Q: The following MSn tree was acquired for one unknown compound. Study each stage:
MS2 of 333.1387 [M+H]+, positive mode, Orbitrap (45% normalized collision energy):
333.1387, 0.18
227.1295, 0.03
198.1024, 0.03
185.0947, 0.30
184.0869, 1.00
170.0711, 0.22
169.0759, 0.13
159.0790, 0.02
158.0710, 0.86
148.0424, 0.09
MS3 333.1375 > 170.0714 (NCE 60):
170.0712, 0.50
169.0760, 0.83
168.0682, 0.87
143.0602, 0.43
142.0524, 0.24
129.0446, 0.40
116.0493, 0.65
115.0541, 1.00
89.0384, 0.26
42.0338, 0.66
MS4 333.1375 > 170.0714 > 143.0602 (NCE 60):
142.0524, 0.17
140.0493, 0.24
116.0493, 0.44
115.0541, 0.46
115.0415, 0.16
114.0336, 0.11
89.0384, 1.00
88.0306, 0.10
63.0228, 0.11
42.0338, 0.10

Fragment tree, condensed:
C16H21N4O2S+ -(C6H13NO2S)-> C10H8N3+ -(CHN)-> C9H7N2+
FORMULA: C16H20N4O2S
SMILES: CN(CC1CN(c2ncnc3ccccc23)C1)S(=O)(=O)C1CC1
